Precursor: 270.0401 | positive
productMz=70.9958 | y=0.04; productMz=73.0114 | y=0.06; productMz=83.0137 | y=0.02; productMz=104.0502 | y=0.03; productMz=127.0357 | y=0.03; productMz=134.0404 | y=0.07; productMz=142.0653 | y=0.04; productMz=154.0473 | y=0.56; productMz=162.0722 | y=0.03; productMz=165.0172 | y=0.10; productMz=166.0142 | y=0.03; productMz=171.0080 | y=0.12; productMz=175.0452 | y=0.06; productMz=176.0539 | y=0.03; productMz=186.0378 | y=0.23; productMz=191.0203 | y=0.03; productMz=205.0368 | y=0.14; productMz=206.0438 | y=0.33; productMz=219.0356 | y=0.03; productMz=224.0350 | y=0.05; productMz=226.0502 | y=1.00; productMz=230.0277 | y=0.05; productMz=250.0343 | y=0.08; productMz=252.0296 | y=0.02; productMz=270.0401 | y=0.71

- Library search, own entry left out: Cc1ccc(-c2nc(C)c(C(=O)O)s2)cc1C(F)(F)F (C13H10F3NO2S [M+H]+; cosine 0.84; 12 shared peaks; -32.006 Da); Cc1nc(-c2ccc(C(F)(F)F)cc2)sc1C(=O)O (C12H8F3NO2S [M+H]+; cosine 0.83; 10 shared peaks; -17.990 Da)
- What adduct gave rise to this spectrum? [M+H]+
- Based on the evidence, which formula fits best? C12H9F2NO2S
- Which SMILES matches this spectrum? Cc1nc(-c2ccc(C(F)F)cc2)sc1C(=O)O
- Instrument: Bruker timsTOF Pro 2
- Collision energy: 40 eV
- Collision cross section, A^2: 157.5
